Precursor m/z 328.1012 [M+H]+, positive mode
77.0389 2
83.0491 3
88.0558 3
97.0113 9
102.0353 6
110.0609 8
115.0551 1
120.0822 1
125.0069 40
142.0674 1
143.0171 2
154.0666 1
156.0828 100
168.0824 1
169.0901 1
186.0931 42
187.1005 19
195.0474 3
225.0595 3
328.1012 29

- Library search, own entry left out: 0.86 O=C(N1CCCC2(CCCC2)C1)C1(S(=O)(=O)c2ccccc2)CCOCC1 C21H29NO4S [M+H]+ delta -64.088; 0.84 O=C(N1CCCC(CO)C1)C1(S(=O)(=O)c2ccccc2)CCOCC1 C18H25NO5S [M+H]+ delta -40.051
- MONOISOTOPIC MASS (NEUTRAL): 327.0941
- Molecular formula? C15H18FNO4S
- Main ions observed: 195.0474 C10H11O2S+, 187.1005 C9H14FNO2+, 186.0931 C9H13FNO2+, 156.0828 C8H11FNO+, 102.0353 C4H5FNO+
- Suggested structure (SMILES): O=C(N1CC(F)C1)C1(S(=O)(=O)c2ccccc2)CCOCC1
- Which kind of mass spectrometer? Bruker timsTOF Pro 2
- Which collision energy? 20/40/60 eV combined
- CCS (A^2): 164.6
